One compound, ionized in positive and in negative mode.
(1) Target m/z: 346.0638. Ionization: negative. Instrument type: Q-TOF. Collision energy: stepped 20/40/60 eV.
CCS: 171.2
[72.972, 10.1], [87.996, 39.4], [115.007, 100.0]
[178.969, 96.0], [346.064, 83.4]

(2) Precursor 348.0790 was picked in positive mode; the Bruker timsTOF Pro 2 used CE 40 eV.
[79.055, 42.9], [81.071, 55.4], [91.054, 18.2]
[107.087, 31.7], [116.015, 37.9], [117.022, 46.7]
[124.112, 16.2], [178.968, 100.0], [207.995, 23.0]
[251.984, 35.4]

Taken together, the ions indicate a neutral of 347.0711 from 346.0638 as [M-H]-, 347.0717 from 348.0790 as [M+H]+.
What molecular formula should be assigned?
C13H18ClN3O4S
Annotate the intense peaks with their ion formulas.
from the [M-H]- precursor, 178.969 C4H4ClN2O2S-
Please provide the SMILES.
OC(=O)C1CC2CCCCC2N1S(=O)(=O)c1c(Cl)cnn1C
